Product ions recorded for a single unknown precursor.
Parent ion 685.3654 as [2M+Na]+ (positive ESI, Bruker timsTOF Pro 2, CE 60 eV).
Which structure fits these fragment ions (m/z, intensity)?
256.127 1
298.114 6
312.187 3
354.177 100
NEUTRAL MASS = 331.1871
PRECURSOR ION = C32H48F6N6NaO2+
FRAGMENTS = 298.114 C12H16F3N3NaO+
FORMULA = C16H24F3N3O
RDBE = 5
GROUPS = amide, pyrazole, trifluoromethyl
SMILES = CCCN(CC(F)(F)F)C(=O)c1cc(C2CC2)n(C(C)(C)C)n1
